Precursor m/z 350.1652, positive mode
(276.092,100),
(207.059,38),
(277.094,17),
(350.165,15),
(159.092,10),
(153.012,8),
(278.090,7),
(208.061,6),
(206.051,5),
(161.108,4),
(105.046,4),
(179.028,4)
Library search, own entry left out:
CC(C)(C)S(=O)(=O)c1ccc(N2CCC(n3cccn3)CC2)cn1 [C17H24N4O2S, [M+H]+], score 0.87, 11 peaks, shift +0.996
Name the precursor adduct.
[M+H]+
What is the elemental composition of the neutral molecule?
C16H23N5O2S
Neutral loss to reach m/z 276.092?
C4H10O
functional_groups:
sulfone; pyridine; piperidine
Any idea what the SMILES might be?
c1(N2CCC(n3cncn3)CC2)ccc(S(=O)(=O)C(C)(C)C)nc1
Which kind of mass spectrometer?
Bruker timsTOF Pro 2
Which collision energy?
20/40/60 eV combined
Collision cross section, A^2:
185.7
